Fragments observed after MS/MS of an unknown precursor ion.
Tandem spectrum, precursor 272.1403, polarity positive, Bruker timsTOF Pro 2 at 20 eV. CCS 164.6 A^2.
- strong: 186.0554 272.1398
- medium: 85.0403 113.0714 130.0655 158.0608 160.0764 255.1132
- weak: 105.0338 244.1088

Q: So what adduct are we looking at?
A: [M+H]+
Q: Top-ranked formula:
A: C15H17N3O2
Q: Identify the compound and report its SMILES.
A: c1ccccc1-c1nc(C)c(C(=O)N2CCC(N)C2)o1
